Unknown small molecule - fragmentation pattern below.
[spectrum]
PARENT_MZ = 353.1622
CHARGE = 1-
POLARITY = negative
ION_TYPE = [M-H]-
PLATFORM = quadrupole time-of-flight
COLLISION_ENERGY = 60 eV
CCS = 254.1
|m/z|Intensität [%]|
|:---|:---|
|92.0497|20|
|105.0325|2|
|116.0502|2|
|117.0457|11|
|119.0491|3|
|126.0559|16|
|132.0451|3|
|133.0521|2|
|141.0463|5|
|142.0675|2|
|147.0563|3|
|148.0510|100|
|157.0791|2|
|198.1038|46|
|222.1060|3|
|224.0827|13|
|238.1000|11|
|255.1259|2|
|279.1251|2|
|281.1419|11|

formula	C19H22N4O3
smiles	O=C(CN1CCCC1C(=O)O)Nc1cc(C2CC2)nn1-c1ccccc1
